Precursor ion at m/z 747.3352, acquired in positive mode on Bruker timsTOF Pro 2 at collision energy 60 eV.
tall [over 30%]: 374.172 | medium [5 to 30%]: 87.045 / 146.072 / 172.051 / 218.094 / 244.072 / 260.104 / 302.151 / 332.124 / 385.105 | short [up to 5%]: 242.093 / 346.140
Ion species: [2M+H]+. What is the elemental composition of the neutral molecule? C19H23N3O5. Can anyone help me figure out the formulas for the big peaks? 374.172 C19H24N3O5+; 332.124 C16H18N3O5+; 302.151 C16H20N3O3+; 260.104 C13H14N3O3+; 218.094 C11H12N3O2+; 172.051 C9H6N3O+; 146.072 C8H8N3+; 87.045 C4H7O2+. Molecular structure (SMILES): CC(C)OC1(c2nc(-c3ccc(N4CCCOC4=O)cc3)no2)CCOC1.
